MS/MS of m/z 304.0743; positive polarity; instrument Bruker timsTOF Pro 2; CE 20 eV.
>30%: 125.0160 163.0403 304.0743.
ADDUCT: [M+H]+
FORMULA: C16H14ClNO3
PRECURSOR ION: C16H15ClNO3+
FRAGMENTS: 163.0403 C9H7O3+, 125.0160 C7H6Cl+
GROUPS: ester, amide, methoxy, benzene ring, aryl chloride
SMILES: COC(=O)c1cccc(C(=O)NCc2ccccc2Cl)c1
NAME: methyl 3-{[(2-chlorophenyl)methyl]carbamoyl}benzoate
